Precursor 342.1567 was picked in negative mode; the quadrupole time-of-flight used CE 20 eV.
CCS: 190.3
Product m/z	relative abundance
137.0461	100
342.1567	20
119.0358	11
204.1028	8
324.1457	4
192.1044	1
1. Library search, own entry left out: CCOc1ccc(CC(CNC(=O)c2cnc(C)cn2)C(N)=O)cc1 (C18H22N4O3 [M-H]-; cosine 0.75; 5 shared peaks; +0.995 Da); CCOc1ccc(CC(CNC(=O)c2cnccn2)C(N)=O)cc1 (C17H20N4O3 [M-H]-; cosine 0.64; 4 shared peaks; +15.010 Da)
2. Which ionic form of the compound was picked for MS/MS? [M-H]-
3. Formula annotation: C17H21N5O3
4. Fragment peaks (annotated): 204.1028 C12H14NO2-; 137.0461 C5H5N4O-; 119.0358 C5H3N4-
5. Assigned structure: CCOc1ccc(CC(CNC(=O)c2nccnc2N)C(N)=O)cc1
